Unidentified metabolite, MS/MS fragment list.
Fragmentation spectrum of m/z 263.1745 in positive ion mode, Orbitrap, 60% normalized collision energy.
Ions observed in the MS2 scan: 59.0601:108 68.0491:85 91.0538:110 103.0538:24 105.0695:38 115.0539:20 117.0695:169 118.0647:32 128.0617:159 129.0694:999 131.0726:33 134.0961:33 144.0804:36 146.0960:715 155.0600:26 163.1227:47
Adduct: [M+H]+
Neutral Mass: 262.1681
Precursor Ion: C15H23N2O2+
Fragments: 146.0960 C10H12N+, 129.0694 C10H9+, 128.0617 C10H8+, 117.0695 C9H9+, 91.0538 C7H7+
Diagnostic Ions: 91.0538 = benzyl/tropylium
Formula: C15H22N2O2
Rdbe: 6
Groups: secondary amine; carbamate; benzene ring; pyrrolidine
Smiles: C(C)(C)(C)OC(=O)NC1CNCC1c1ccccc1
